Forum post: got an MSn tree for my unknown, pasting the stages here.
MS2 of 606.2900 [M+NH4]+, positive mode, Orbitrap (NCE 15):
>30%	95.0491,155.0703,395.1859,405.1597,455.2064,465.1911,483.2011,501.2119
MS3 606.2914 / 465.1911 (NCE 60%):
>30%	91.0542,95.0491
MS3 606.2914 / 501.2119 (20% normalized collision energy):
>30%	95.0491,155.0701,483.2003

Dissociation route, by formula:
C31H44NO11+, minus C4H15NO4 gives C27H29O7+
C31H44NO11+, minus C4H11NO2 gives C27H33O9+
Q: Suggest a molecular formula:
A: C31H40O11
Q: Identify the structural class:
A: Prenol lipids / Triterpenoids
Q: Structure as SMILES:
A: COC(=O)C(O)C1C(C)(C)C(OC(=O)C(C)C)C2(O)C(=O)C1(C)C1CCC3(C)C(c4ccoc4)OC(=O)CC3C13OC23
Q: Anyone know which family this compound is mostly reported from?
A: Meliaceae
